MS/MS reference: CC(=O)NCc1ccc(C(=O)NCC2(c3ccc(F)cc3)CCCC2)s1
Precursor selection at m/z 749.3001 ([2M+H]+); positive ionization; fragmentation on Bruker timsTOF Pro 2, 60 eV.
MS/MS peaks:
128.017=30; 140.018=15; 154.033=61; 316.117=100
